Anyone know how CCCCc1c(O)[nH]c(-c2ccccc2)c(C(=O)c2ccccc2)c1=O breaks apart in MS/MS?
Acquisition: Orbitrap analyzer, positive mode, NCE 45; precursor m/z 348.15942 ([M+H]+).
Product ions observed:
strong (>30%): 348.15931 270.11268 250.08634 125.05953 105.03333
medium (5-30%): 226.05019 210.05507 184.11221 57.06977
weak (<5%): 147.04398 129.03349
